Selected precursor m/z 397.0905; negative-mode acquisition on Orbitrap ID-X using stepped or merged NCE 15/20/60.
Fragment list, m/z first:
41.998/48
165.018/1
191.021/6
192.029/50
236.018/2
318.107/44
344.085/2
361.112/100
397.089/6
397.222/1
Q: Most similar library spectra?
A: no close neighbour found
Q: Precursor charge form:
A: [M+Cl]-
Q: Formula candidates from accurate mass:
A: C17H19FN4O2S (-0.5 ppm), C14H17F3N4O4 (+2.5 ppm), C11H22Cl2F2N6O (+3.0 ppm), C12H22N6O3S2 (+4.5 ppm); 51 CHNOPSFCl formulas within 5 ppm
Q: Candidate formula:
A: C17H19FN4O2S
Q: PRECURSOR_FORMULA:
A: C17H19ClFN4O2S-
Q: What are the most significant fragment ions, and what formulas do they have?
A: 192.029 C10H7FNS-, 191.021 C10H6FNS-, 41.998 CNO-
Q: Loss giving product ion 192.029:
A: C7H12ClN3O2
Q: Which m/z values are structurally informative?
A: 41.998 = cyanate
Q: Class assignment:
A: Thiophene carboxylic acids and derivatives
Q: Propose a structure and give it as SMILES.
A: C1CCNCC1NC(=O)c1sc(-c2cccc(F)c2)cc1NC(N)=O
